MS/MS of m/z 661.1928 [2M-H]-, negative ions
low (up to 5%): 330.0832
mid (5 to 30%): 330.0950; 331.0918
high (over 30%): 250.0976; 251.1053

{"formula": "C16H17N3O3S", "instrument": "Bruker timsTOF Pro 2", "collision_energy": "60 eV", "ccs": "261.5"}
